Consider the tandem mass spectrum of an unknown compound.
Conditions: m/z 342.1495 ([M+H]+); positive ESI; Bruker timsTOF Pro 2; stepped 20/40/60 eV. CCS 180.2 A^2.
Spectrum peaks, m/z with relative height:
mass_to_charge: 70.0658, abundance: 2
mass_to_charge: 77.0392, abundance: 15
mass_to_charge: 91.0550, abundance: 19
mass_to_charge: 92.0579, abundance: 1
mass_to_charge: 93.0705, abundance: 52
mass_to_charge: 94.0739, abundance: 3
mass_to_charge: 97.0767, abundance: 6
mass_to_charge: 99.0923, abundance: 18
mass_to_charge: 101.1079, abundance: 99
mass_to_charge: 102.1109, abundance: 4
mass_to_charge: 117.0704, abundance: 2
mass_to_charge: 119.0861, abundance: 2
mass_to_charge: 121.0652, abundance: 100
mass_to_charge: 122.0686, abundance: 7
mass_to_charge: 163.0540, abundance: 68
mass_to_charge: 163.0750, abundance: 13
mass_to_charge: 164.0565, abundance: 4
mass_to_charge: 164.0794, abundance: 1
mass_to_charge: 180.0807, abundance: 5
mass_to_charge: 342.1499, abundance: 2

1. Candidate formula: C15H23N3O4S
2. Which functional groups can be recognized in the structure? carboxylic acid; tertiary amine; sulfonamide; benzene ring; piperazine
3. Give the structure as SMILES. Cc1ccc(C(CC(=O)O)NS(=O)(=O)N2CCN(C)CC2)cc1
